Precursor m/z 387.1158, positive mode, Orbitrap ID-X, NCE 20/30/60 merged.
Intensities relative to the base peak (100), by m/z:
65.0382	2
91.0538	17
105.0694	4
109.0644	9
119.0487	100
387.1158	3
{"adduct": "[M+H]+", "formula": "C23H18N2O2S", "groups": "ketone, thioether, benzene ring", "smiles": "Cc1ccc(C(=O)CSc2nccn(-c3cccc4ccccc34)c2=O)cc1"}
